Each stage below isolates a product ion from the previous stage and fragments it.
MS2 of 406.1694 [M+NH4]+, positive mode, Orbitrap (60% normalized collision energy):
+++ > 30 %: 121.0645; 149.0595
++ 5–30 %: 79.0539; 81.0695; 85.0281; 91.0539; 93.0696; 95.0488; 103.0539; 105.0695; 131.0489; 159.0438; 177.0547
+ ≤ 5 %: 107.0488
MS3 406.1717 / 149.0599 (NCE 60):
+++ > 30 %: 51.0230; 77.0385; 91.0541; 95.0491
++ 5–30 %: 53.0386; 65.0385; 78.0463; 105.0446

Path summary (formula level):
C17H28NO10+, minus C8H19NO8 gives C9H9O2+
1. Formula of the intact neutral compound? C17H24O10
2. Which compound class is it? Prenol lipids / Terpene glycosides
3. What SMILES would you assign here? OCC1=CCC2C(C(=O)OC)=COC(OC3OC(CO)C(O)C(O)C3O)C12
4. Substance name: Geniposide
5. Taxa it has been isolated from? Gardenia jasminoides, Rehmannia glutinosa and others
